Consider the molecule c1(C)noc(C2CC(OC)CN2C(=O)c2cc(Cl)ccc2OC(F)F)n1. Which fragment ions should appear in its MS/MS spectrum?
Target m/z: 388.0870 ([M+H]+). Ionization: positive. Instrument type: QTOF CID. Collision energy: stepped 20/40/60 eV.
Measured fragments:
M/Z  I  Annotation
128.991  30.4
154.990  27.6
156.988  38.3
204.987  100.0  C8H4ClF2O2+
214.100  20.9
304.056  13.3  C13H13ClF2NO3+
368.082  49.5  C16H16ClFN3O4+
388.088  11.8  C16H17ClF2N3O4+
